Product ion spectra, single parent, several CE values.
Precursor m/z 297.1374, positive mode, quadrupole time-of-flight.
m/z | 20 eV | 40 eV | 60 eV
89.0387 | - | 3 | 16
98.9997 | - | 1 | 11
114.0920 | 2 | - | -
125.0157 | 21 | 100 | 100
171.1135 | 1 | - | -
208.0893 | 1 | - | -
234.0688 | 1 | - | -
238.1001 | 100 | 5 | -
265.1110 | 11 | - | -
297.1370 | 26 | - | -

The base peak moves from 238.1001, C13H17ClNO+, at the lowest energy to 125.0157, C7H6Cl+, at the highest.
Question: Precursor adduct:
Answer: [M+H]+
Question: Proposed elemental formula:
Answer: C15H21ClN2O2
Question: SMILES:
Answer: CNC(=O)C1(COC)CCCN1Cc1ccc(Cl)cc1
Question: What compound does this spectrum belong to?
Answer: 1-[(4-chlorophenyl)methyl]-2-(methoxymethyl)-N-methylpyrrolidine-2-carboxamide
